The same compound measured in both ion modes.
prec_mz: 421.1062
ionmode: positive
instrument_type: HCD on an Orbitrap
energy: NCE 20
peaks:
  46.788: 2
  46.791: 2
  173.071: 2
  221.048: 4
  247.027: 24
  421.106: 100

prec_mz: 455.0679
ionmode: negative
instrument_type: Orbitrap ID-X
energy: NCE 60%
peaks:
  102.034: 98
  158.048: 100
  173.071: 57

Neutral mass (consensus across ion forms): 420.0989 from 421.1062 as [M+H]+; 420.0985 from 455.0679 as [M+Cl]-
{"formula": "C22H17ClN4O3", "fragments": "from the [M+H]+ precursor, 247.027 C12H8ClN2O2+; 221.048 C11H10ClN2O+", "smiles": "Cn1nc(CC(=O)Nc2ccc(Oc3ccncc3)c(Cl)c2)c2ccccc2c1=O"}
